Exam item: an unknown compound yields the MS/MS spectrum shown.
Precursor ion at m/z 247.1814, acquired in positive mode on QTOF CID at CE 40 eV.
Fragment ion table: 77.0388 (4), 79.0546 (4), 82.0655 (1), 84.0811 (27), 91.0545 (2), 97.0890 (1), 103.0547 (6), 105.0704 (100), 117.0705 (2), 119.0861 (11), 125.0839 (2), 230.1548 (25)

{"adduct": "[M+H]+", "formula": "C15H22N2O", "groups": "amide, primary amine, benzene ring, pyrrolidine", "smiles": "Cc1ccccc1CCC(=O)N1CCCC1CN"}
